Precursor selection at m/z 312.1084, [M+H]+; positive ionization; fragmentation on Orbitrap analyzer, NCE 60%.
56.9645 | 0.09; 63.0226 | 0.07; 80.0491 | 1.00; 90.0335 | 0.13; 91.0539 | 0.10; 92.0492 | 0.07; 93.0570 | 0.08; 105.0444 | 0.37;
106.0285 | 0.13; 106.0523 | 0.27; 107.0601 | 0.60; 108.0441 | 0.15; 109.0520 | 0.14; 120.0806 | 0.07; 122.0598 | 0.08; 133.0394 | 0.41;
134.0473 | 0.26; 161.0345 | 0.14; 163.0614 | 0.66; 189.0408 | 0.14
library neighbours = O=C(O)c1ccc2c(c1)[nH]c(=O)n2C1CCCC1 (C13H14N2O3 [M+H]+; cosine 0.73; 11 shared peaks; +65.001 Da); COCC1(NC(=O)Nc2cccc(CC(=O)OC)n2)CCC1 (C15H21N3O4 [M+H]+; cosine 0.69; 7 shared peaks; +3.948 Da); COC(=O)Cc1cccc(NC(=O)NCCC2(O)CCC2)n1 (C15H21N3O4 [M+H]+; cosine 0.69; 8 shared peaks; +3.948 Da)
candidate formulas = C11H18FNO8 (-1.7 ppm), C10H13F4N5O2 (+1.9 ppm), C15H13N5O3 (-2.3 ppm), C12H19F2NO4S (+2.7 ppm); 21 CHNOPSFCl formulas within 5 ppm
formula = C15H13N5O3
rdbe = 12
smiles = COc1ccc(NC(=O)Nc2ccc3[nH]nnc(=O)c3c2)cc1
